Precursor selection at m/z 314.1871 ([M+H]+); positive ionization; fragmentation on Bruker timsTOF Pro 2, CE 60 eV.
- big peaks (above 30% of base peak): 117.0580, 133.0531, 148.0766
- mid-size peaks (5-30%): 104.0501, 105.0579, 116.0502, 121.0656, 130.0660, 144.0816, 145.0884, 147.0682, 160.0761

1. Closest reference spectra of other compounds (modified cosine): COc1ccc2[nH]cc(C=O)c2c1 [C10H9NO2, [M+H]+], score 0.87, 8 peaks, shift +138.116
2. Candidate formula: C18H23N3O2
3. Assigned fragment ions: 148.0766 C9H10NO+; 144.0816 C10H10N+; 133.0531 C8H7NO+; 117.0580 C8H7N+; 105.0579 C7H7N+
4. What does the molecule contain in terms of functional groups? amide, methoxy, benzene ring, imidazole
5. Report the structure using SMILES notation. COc1ccc2c(c1)CCCN2C(=O)Cn1ccnc1C(C)C
